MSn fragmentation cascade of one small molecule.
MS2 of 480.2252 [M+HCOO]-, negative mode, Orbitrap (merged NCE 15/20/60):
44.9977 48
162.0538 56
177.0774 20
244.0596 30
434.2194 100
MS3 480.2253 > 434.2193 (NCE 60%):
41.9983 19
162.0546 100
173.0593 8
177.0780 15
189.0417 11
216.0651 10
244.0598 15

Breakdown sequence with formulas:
C25H30N5O5- -(CH2O2)-> C24H28N5O3-
Q: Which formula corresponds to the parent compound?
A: C24H29N5O3
Q: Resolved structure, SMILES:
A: N(C(=O)CCC(=O)N1CCC(C)(c2ccccc2)CC1)c1ccc2c(n1)n(C)c(=O)n2C
